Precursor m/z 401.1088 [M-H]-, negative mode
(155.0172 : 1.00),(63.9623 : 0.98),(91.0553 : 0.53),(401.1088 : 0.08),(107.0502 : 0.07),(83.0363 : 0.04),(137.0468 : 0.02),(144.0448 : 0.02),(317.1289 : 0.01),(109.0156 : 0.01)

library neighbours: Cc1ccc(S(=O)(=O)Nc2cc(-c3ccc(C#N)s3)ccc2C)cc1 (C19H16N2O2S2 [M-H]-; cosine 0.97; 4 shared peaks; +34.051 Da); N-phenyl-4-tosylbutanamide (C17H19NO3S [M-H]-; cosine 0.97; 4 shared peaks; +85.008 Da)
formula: C19H19FN4O3S
smiles: Cc1ccc(S(=O)(=O)CCC(=O)Nc2ncn(Cc3cccc(F)c3)n2)cc1
instrument: Orbitrap ID-X, MSn scans merged into one pseudo-MS2
collision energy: NCE 20/30/40/60 merged
